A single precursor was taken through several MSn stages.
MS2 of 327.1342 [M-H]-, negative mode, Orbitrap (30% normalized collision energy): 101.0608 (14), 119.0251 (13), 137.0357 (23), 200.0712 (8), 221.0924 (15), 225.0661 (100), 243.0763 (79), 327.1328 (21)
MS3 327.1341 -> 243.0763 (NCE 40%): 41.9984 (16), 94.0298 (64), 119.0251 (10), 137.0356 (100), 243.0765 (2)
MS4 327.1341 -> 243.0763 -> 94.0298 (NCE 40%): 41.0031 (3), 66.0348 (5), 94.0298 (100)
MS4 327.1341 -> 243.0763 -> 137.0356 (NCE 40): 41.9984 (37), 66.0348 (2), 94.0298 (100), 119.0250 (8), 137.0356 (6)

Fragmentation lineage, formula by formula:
C18H19N2O4- -(C5H8O)-> C13H11N2O3- -(C7H6O)-> C6H5N2O2-
Which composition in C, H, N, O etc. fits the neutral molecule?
C18H20N2O4
What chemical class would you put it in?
Pyridinecarboxylic acids and derivatives
Structural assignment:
CC(C)CC(=O)n1cc(C(N)=O)c(=O)cc1C(O)c1ccccc1
